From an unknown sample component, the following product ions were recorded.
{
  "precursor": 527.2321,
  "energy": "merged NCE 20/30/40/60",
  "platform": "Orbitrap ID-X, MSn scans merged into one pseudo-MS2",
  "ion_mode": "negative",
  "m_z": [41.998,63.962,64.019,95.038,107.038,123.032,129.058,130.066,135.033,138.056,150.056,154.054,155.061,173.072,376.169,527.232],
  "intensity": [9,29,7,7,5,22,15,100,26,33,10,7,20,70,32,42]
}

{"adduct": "[M-H]-", "neutral_mass": "528.2406", "precursor_ion": "C27H35N4O5S-", "fragments": "376.169 C19H26N3O3S-, 173.072 C10H9N2O-, 138.056 C7H8NO2-, 130.066 C9H8N-, 63.962 O2S-", "formula": "C27H36N4O5S", "groups": "amide; methoxy; sulfonamide; benzene ring; pyridine; indole; piperidine", "smiles": "c1c(C)[nH]c(=O)c(CNC(=O)c2c(C)n(C(C)C3CCN(S(=O)(=O)CC)CC3)c3ccccc23)c1OC"}
